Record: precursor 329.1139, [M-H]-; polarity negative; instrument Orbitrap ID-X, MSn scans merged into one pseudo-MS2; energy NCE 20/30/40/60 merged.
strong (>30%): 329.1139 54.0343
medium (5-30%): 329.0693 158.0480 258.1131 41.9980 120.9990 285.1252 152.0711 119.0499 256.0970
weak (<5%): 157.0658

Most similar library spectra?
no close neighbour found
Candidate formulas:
C17H18N2O5 (-1.2 ppm), C12H21F3N2O3S (-4.0 ppm), C11H24Cl2N4O3 (-4.1 ppm), C10H15F5N6O (-4.8 ppm); 31 CHNOPSFCl formulas within 5 ppm
Molecular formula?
C17H18N2O5
Precursor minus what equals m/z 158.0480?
C8H11O4
